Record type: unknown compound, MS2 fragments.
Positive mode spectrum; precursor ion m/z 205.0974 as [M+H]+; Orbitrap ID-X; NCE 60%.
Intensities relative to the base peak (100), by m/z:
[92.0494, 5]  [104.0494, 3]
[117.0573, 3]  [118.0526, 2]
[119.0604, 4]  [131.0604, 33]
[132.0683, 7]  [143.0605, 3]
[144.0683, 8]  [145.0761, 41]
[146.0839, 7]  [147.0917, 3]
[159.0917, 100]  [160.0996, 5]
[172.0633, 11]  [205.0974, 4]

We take [M+H]+, so the intact neutral weighs 205.0974 - 1.0073 = 204.0901 Da.
A 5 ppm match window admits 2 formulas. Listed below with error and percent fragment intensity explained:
C11H12N2O2 +1.2 ppm, 100%
C8H13FN2O3 -4.4 ppm, 0%
Unlike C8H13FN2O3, C11H12N2O2 can explain m/z 159.0917, namely as C10H11N2+.
Assigned: C11H12N2O2; ppm error +1.2; rings + double bonds 7.
Fragment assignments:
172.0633 C10H8N2O+, loss of CH5O
160.0996 C10H12N2+, loss of CHO2
159.0917 C10H11N2+, loss of formic acid (or H2O + CO) (CH2O2)
146.0839 C9H10N2+, loss of C2H3O2
145.0761 C9H9N2+, loss of acetic acid (C2H4O2)
144.0683 C9H8N2+, loss of C2H5O2
132.0683 C8H8N2+, loss of C3H5O2
131.0604 C8H7N2+, loss of C3H6O2 (methyl acetate or propionic acid)
119.0604 C7H7N2+, loss of C4H6O2
Note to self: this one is CCc1nc2ccccc2n1CC(=O)O, C11H12N2O2.
